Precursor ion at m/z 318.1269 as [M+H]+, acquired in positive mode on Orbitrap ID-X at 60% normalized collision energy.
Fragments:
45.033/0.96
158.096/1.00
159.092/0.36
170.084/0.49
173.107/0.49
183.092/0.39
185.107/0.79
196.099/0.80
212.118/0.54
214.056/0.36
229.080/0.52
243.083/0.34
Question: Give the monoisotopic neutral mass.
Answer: 317.1198
Question: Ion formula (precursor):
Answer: C16H20N3O2S+
Question: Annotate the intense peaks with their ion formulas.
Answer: 196.099 C13H12N2+; 185.107 C12H13N2+; 45.033 C2H5O+
Question: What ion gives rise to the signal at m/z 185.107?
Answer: C12H13N2+
Question: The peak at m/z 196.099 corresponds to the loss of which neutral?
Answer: C3H8NO2S
Question: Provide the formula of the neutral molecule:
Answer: C16H19N3O2S
Question: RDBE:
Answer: 9
Question: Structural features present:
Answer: amide, methoxy, thioether, benzene ring, pyrazole
Question: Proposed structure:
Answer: COCC(=O)Nc1c2c(nn1-c1ccc(C)cc1C)CSC2
